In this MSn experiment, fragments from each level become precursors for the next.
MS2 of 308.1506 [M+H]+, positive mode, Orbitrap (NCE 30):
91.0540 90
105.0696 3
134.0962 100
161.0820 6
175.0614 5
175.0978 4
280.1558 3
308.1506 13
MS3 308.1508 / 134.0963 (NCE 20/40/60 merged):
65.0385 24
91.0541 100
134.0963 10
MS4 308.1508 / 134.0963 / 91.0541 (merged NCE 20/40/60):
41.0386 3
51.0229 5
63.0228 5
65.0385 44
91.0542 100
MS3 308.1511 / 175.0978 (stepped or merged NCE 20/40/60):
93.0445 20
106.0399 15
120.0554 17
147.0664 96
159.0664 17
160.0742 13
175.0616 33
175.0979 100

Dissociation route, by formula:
C17H18N5O+, minus C8H6N4O gives C9H12N+, minus C2H5N gives C7H7+
C17H18N5O+, minus C8H7NO gives C9H11N4+
{"formula": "C17H17N5O", "smiles": "O=C1CN(c2nccn3nccc23)CCN1Cc1ccccc1"}
